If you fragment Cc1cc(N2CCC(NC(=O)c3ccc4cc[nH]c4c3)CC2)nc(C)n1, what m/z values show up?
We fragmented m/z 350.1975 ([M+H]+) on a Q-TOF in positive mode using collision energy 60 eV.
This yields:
+ below 5%: [124.087 [C6H10N3+], 190.135 [C11H16N3+], 207.161 [C11H19N4+]]
++ 5-30%: [89.039, 107.061 [C6H7N2+]]
+++ above 30% of base peak: [116.050 [C8H6N+], 136.088 [C7H10N3+], 144.045 [C9H6NO+]]
